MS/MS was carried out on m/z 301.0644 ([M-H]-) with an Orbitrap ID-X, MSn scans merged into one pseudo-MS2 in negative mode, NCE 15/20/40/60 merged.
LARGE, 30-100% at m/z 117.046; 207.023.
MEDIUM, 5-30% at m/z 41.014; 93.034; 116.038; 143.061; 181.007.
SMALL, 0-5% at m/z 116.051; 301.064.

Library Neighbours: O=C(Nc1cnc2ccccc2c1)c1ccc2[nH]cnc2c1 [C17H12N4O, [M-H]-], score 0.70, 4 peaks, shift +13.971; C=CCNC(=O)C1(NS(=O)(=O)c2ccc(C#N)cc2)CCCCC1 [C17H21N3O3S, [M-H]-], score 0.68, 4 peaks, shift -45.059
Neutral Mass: 302.0725
Candidate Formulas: C13H16F2N2S2 (-2.1 ppm), C8H11FN8O2S (+2.3 ppm), C15H14N2O3S (-2.8 ppm), C9H19ClN2O5S (+4.5 ppm), C23H10O (-4.9 ppm); 28 CHNOPSFCl formulas within 5 ppm
Formula: C15H14N2O3S
Groups: sulfone; benzene ring; imidazole
Smiles: O=S(=O)(CCOc1ccccc1)c1nc2ccccc2[nH]1
Name: 2-(2-phenoxyethylsulfonyl)-1H-benzimidazole
